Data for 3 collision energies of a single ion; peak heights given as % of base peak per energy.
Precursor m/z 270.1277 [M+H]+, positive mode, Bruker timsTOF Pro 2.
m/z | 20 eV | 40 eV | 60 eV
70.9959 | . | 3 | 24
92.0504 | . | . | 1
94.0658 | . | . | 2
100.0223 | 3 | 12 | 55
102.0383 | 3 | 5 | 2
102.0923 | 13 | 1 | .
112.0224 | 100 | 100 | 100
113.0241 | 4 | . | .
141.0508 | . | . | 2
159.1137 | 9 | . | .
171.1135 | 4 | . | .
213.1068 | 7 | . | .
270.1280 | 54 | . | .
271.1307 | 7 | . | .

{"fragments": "112.0224 C5H6NS+; 102.0923 C5H12NO+; 100.0223 C4H6NS+", "formula": "C12H19N3O2S", "smiles": "Cc1ncc(CN(C)C(=O)NCC2CCCO2)s1"}
